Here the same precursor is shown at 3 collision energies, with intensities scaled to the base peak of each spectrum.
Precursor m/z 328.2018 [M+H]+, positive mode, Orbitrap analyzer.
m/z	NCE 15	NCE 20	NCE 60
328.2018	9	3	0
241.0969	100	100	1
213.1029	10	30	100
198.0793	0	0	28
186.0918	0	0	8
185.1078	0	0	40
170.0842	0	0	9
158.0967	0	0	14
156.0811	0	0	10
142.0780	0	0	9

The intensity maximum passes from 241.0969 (C14H13N2O2+) at low energy to 213.1029 (C13H13N2O+) at high energy.
Formula: C19H25N3O2
Smiles: Cc1ccc(-c2ccc(=O)n(CC(=O)NCCC(C)C)n2)cc1C
